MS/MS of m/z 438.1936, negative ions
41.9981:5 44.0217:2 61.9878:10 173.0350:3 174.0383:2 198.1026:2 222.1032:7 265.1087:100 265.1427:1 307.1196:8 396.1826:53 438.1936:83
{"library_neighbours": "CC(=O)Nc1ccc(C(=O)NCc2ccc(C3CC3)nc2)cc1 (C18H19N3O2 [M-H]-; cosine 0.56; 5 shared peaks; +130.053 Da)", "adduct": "[M-H]-", "formula": "C26H25N5O2", "smiles": "CC(=O)N1CCC(NC(=O)c2cc(-c3ccccc3)nc3c2c(C)nn3C)c2ccccc21", "instrument": "Orbitrap ID-X", "collision_energy": "20% (normalized)"}
